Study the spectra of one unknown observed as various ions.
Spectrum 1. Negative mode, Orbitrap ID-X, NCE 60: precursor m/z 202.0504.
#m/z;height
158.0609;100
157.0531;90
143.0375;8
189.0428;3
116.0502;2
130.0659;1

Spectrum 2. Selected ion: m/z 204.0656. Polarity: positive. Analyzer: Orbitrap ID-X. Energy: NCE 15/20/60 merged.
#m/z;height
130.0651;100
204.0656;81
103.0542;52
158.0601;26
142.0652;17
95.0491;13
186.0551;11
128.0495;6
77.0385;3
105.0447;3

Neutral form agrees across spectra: 203.0577 from 202.0504 as [M-H]-; 203.0583 from 204.0656 as [M+H]+.
formula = C11H9NO3
fragments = from the [M-H]- precursor, 189.0428 C10H7NO3-, 158.0609 C10H8NO-, 157.0531 C10H7NO-, 143.0375 C9H5NO-
smiles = Cc1cccc2c(=O)c(C(=O)O)c[nH]c12
